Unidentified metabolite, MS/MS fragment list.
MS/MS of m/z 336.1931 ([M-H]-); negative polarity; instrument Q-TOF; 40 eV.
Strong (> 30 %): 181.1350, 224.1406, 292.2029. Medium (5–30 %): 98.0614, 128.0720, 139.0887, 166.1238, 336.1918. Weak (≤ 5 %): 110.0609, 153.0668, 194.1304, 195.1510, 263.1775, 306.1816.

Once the [M-H]- adduct is accounted for, M = 336.1931 + 1.0073 = 337.2004 Da.
formula_candidates=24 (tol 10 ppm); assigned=C17H27N3O4; error=+0.7 ppm; rdbe=6
What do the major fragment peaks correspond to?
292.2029 C16H26N3O2-, loss of carbon dioxide (CO2)
224.1406 C11H18N3O2-, loss of C6H8O2
181.1350 C10H17N2O-, loss of C7H9NO3
166.1238 C10H16NO-, loss of C7H10N2O3
139.0887 C7H11N2O-, loss of C10H15NO3
128.0720 C6H10NO2-, loss of C11H16N2O2
98.0614 C5H8NO-, loss of C12H18N2O3
Pieces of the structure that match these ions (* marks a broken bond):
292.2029 *C1(C)CCN(C(=O)C2CCCN(C(=O)N3CCCC3)C2)C1
224.1406 *N(*)C(=O)C1CCCN(C(=O)N2CCCC2)C1
181.1350 *C1CCCN(C(=O)N2CCCC2)C1
128.0720 *N1CCC(C)(C(=O)O)C1
Conclusion: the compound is CC1(C(=O)O)CCN(C(=O)C2CCCN(C(=O)N3CCCC3)C2)C1, formula C17H27N3O4.
